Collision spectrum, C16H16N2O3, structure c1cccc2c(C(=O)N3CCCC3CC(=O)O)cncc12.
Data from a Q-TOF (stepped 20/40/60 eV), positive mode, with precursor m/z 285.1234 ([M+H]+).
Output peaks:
tall at m/z 285.125 128.051 156.045.
medium at m/z 130.065.
short at m/z 101.039 158.061 174.056 143.074 225.103.
Collision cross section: 164.7
